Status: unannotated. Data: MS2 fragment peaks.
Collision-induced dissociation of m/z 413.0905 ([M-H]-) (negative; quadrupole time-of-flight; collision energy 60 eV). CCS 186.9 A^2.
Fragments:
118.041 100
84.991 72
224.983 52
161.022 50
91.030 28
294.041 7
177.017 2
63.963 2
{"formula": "C17H17F3N4O3S", "smiles": "CCCC(NS(=O)(=O)c1ccc(OC(F)(F)F)cc1)c1nnc2ccccn12"}
